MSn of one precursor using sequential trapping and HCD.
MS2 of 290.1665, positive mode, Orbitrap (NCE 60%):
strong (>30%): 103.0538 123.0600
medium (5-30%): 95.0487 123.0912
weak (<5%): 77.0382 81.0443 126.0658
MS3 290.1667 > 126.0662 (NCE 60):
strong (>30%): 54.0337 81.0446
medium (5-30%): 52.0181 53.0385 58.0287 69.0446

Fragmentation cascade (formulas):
C16H21FN3O+ -(C11H13F)-> C5H8N3O+
Adduct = [M+H]+
Formula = C16H20FN3O
Smiles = CC(C)c1cnn(CC(=O)NC(C)c2ccc(F)cc2)c1
